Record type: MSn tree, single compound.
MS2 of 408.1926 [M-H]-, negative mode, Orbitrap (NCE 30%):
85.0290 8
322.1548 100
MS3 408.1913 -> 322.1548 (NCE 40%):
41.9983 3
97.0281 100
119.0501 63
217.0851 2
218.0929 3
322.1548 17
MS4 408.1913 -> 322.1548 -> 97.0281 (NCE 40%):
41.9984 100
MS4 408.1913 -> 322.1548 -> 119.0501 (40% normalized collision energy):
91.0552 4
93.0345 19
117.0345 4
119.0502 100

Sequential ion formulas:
C23H26N3O4- -(C4H6O2)-> C19H20N3O2- -(C16H17O)-> C3H3N3O-
C23H26N3O4- -(C4H6O2)-> C19H20N3O2- -(C11H13N3O)-> C8H7O-
{"formula": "C23H27N3O4", "class": "Benzenoids > Benzene and substituted derivatives > Phenoxyacetic acid derivatives", "smiles": "Cc1ccc(Cn2nc(CCCc3ccc(OC(C)(C)C(=O)O)cc3)[nH]c2=O)cc1"}
